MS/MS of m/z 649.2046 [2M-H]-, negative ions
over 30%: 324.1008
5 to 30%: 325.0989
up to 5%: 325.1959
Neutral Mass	325.1063
Formula	C17H15N3O4
Instrument	Bruker timsTOF Pro 2
Collision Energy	20 eV
Ccs	238.6
